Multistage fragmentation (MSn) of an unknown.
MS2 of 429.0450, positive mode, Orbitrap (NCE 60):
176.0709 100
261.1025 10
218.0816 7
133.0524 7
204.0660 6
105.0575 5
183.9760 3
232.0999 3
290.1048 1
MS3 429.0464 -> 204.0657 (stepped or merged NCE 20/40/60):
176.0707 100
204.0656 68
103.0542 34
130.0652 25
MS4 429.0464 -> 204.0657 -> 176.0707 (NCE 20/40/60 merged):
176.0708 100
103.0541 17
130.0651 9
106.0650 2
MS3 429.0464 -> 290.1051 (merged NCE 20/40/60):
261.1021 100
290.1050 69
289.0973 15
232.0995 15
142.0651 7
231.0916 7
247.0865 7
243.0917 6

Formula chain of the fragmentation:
C20H18BrN2O4+ -(C9H8BrNO)-> C11H10NO3+ -(CO)-> C10H10NO2+
C20H18BrN2O4+ -(C2H4BrO2)-> C18H14N2O2+
{"adduct": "[M+H]+", "formula": "C20H17BrN2O4", "smiles": "COC(=O)c1cc(OCC(=O)Nc2ccc(Br)cc2)c2cc(C)ccc2n1"}
